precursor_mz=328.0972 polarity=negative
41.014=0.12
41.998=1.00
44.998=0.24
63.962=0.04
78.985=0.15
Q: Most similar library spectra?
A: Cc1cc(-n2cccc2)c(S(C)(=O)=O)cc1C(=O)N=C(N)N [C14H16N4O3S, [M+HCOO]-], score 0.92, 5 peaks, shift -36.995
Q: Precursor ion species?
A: [M+HCOO]-
Q: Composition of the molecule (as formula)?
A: C12H17N3O3S
Q: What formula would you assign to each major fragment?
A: 78.985 CH3O2S-, 63.962 O2S-, 41.998 CNO-, 41.014 CHN2-
Q: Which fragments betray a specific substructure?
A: 41.998 = cyanate
Q: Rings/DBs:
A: 6
Q: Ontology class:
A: Prenol lipids / Monoterpenoids
Q: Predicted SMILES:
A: CC(C)c1ccc(C(=O)N=C(N)N)cc1S(C)(=O)=O
Q: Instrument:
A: Orbitrap ID-X
Q: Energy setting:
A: NCE 60
